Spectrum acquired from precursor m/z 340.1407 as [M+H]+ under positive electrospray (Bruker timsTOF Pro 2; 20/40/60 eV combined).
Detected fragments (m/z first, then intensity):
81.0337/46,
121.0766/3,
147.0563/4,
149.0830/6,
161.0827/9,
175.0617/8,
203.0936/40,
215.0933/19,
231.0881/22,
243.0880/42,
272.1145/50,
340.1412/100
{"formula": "C17H17N5O3", "smiles": "Cc1n[nH]c2ncc(NC(=O)C3CC(=O)N(Cc4ccco4)C3)cc12"}
